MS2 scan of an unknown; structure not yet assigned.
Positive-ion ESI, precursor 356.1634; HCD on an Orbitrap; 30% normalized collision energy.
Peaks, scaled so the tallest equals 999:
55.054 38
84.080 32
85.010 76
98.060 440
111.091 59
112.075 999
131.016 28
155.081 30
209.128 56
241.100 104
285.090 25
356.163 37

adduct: [M+H]+
neutral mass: 355.1566
precursor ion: C16H26N3O4S+
fragments: 241.100 C11H17N2O2S+, 112.075 C6H10NO+, 98.060 C5H8NO+
formula: C16H25N3O4S
rdbe: 6
groups: carboxylic acid, amide, urea, thioether, piperidine, pyrrolidine
smiles: C1CN(C(=O)N2CCCC2)CCC1C(=O)NC1CSC(C(=O)O)C1
